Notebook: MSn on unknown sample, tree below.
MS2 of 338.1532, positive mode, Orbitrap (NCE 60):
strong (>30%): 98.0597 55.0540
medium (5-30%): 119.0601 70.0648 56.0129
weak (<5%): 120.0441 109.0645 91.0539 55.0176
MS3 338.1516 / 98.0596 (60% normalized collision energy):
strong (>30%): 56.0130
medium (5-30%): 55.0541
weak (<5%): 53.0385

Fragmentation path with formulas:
C16H24N3O3S+, minus C11H16N2O2S gives C5H8NO+
{"adduct": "[M+H]+", "formula": "C16H23N3O3S", "smiles": "Cc1ccc(S(=O)(=O)N2CCN(C(=O)N3CCCC3)CC2)cc1", "name": "pyrrolidin-1-yl(4-tosylpiperazin-1-yl)methanone"}
